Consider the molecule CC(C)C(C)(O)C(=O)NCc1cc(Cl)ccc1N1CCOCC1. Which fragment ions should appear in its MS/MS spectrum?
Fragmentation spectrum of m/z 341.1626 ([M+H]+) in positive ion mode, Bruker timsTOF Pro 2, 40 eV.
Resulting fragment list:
117.058 = 4, 131.074 = 4, 144.082 = 4, 145.089 = 4, 146.097 = 3, 152.027 = 9, 154.043 = 7, 167.050 = 5, 168.058 = 6, 180.058 = 23, 182.074 = 28, 198.069 = 6, 210.069 = 100
Collision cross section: 178.6
